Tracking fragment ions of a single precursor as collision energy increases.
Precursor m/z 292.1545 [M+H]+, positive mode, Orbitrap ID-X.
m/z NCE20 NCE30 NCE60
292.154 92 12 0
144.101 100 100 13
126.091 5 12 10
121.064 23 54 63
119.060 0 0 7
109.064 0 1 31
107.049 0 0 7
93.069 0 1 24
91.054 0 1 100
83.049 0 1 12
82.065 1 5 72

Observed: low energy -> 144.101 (C7H14NO2+) base peak; high energy -> 91.054 (C7H7+) base peak.
FRAGMENTS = 144.101 C7H14NO2+; 126.091 C7H12NO+; 121.064 C8H9O+; 109.064 C7H9O+; 93.069 C7H9+; 91.054 C7H7+; 83.049 C5H7O+; 82.065 C5H8N+
FORMULA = C16H21NO4
SMILES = COc1ccccc1CC(=O)N1CCC(CC(=O)O)CC1
